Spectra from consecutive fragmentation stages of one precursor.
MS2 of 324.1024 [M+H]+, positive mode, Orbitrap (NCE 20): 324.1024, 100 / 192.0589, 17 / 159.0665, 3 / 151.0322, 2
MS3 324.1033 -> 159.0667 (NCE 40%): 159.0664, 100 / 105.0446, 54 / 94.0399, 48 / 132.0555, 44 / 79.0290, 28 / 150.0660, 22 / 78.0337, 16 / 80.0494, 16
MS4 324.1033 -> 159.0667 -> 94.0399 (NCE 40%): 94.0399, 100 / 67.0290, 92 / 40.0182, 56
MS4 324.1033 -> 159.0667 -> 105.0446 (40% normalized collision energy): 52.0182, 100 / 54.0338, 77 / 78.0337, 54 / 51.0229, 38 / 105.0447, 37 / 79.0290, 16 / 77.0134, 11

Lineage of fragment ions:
C15H14N7S+ -(C7H7N3S)-> C8H7N4+ -(C4H3N)-> C4H4N3+
C15H14N7S+ -(C7H7N3S)-> C8H7N4+ -(C2H2N2)-> C6H5N2+
Give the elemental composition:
C15H13N7S
Report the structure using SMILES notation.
CN(c1ncnc2ccsc12)C1CN(c2nccnc2C#N)C1
